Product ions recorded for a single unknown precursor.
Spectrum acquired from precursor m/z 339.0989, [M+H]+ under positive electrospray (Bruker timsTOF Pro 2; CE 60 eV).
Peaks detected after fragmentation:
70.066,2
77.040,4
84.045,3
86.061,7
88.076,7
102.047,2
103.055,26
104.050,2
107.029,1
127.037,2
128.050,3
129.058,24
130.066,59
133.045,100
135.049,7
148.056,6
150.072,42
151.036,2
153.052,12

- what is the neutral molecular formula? C13H17F3N2O3S
- Assigned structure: O=S(=O)(NCCc1ccccc1C(F)(F)F)N1CCOCC1
